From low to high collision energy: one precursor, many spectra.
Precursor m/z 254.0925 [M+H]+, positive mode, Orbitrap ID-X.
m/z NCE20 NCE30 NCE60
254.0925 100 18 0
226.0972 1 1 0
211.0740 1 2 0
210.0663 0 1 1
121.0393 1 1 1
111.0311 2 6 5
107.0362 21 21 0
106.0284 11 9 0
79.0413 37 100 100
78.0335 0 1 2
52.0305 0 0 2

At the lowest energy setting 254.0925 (C14H12N3O2+) is the base peak; at the highest, 79.0413 (C5H5N+) is.
Which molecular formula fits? C14H11N3O2. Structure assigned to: 4-[3-(2-methoxyphenyl)-1,2,4-oxadiazol-5-yl]pyridine. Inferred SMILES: COc1ccccc1-c1noc(-c2ccncc2)n1.
